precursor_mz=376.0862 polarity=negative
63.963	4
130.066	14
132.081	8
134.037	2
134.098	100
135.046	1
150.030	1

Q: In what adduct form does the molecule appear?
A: [M-H]-
Q: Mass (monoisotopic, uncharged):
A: 377.0933
Q: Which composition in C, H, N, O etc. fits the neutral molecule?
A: C18H19NO6S
Q: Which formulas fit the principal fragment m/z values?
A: 134.098 C9H12N-, 132.081 C9H10N-, 63.963 O2S-
Q: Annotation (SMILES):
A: C(=O)(O)c1cc(S(=O)(=O)N(C)c2ccc(C)cc2C)cc2c1OCCO2
Q: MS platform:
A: Bruker timsTOF Pro 2
Q: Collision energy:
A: 60 eV
Q: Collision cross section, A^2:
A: 191.1
